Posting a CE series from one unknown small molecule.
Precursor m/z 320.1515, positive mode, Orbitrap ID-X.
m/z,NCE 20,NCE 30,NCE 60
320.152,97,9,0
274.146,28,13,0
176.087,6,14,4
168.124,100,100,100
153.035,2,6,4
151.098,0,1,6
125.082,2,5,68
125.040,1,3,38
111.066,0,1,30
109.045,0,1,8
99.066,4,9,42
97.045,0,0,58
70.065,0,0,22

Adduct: [M+H]+
Fragments: 274.146 C14H17FN5+, 176.087 C11H11FN+, 168.124 C7H14N5+, 125.082 C5H9N4+, 125.040 C7H6FO+, 111.066 C4H7N4+, 99.066 C3H7N4+, 97.045 C6H6F+
Formula: C15H18FN5O2
Smiles: Cn1cnnc1N1CCN(C(C(=O)O)c2ccc(F)cc2)CC1
